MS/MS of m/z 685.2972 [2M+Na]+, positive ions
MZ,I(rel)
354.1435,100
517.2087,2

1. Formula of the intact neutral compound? C17H21N3O4
2. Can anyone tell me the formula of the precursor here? C34H42N6NaO8+
3. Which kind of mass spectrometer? Bruker timsTOF Pro 2
4. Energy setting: 40 eV
5. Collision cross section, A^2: 230.7
